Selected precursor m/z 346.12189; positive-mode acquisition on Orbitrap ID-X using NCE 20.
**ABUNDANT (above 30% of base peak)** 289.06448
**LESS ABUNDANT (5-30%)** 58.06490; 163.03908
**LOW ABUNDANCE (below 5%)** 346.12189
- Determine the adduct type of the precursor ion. [M+H]+
- Which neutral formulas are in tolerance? C17H19N3O3S (-0.3 ppm), C11H18F3N3O6 (-0.5 ppm), C15H13F2N7O (-1.0 ppm), C25H15NO (-2.2 ppm), C17H22ClF2NS (+4.8 ppm); 36 CHNOPSFCl formulas within 5 ppm
- Best-fit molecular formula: C17H19N3O3S
- Which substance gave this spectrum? METHYL 4-({5-ETHYL-4H,5H,6H,7H-[1,3]THIAZOLO[5,4-C]PYRIDIN-2-YL}CARBAMOYL)BENZOATE
- Connectivity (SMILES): CCN1CCc2nc(NC(=O)c3ccc(C(=O)OC)cc3)sc2C1
